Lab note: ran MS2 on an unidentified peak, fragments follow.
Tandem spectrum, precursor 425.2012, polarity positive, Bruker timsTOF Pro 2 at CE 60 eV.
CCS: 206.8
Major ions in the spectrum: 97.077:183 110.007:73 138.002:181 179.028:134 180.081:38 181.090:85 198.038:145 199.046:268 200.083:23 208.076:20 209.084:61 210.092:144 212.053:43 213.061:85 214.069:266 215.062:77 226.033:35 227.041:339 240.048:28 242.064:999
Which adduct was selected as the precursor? [M+H]+. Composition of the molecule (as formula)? C23H28N4O2S. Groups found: amide, tertiary amine, benzene ring, pyridine, piperazine. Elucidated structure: Cc1ccc(Sc2ncccc2C(=O)N2CCN(CC(=O)NC3CC3)CC2)c(C)c1.
